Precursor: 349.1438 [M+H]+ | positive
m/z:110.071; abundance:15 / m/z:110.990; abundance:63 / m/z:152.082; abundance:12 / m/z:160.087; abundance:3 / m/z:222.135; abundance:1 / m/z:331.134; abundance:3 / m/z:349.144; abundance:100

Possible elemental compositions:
C13H22FN4O4P (+0.7 ppm), C15H20N6O2S (-0.9 ppm), C8H23ClFN8O2P (+3.2 ppm), C9H26Cl2N8S (-3.7 ppm), C23H21FS (+5.0 ppm); 40 CHNOPSFCl formulas within 5 ppm
Formula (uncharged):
C15H20N6O2S
Can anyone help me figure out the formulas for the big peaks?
331.134 C15H19N6OS+; 110.990 C5H3OS+
Annotated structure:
CN(C)c1nc(CNC(=O)c2ccsc2)nc(N2CCOCC2)n1
Instrument:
Orbitrap ID-X
Which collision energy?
NCE 20/45/60 merged
